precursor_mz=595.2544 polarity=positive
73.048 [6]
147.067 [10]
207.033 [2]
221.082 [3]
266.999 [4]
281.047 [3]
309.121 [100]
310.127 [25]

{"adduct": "[2M+Na]+", "formula": "C16H18N2O3", "fragments": "309.121 C16H18N2NaO3+", "smiles": "N#CCCN(CC1CC1)C(=O)c1cccc2c1OCCO2", "instrument": "Bruker timsTOF Pro 2", "collision_energy": "60 eV", "ccs": "231.2"}
